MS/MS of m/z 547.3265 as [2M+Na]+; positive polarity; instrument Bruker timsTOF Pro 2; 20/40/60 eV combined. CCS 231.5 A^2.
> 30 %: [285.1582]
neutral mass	262.1681
formula	C15H22N2O2
